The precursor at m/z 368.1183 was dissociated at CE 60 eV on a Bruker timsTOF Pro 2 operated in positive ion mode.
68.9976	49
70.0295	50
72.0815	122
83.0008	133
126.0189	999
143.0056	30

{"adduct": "[M+H]+", "candidate_formulas": "C8H21ClF2N7O3P (+2.8 ppm), C17H19ClFN3O3 (+3.1 ppm), C25H18ClN (-4.8 ppm), C20H18ClN3O2 (+6.2 ppm); 111 CHNOPSFCl formulas within 10 ppm", "formula": "C17H19ClFN3O3", "rdbe": "9", "groups": "amide, methoxy, tertiary amine, benzene ring, pyrrolidine, aryl fluoride, aryl chloride", "smiles": "COc1cc(C(=O)NCC(c2c(F)cccc2Cl)N2CCCC2)on1", "name": "N-[2-(2-chloro-6-fluorophenyl)-2-(pyrrolidin-1-yl)ethyl]-3-methoxy-1,2-oxazole-5-carboxamide"}
